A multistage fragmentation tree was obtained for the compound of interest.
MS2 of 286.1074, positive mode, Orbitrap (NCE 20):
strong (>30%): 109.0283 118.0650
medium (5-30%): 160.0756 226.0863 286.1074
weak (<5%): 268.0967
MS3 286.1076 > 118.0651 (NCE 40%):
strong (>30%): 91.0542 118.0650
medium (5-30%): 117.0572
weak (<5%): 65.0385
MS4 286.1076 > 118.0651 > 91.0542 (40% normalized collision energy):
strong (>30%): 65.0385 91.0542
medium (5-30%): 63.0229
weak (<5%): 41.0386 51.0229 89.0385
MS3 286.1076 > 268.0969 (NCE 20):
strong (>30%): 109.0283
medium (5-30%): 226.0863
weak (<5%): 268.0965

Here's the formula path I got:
C16H16NO4+ -(C8H8O4)-> C8H8N+ -(CHN)-> C7H7+
C16H16NO4+ -(H2O)-> C16H14NO3+
Precursor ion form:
[M+H]+
Molecular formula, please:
C16H15NO4
Can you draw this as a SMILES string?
Cc1ccc(C(=O)N2CC(CC(=O)O)c3ccccc32)o1
Common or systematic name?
2-[1-(5-methylfuran-2-carbonyl)-2,3-dihydro-1H-indol-3-yl]acetic acid
